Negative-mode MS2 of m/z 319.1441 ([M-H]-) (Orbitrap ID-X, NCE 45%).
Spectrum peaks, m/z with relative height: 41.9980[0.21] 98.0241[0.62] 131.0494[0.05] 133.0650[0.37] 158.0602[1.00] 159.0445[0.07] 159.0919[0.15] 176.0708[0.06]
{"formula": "C20H20N2O2", "smiles": "O=C(CCC(=O)c1ccccc1)NCCc1c[nH]c2ccccc12", "name": "N-[2-(1H-indol-3-yl)ethyl]-4-oxo-4-phenylbutanamide"}
